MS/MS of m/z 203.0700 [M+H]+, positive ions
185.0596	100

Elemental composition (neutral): C12H10O3
Fragmentation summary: 185.0596 C12H9O2+
What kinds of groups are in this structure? carboxylic acid, methoxy, benzene ring
Compound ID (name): 3-Methoxy-2-naphthoic acid
Proposed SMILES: COc1cc2ccccc2cc1C(=O)O
Which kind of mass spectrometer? Orbitrap ID-X
Energy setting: NCE 20
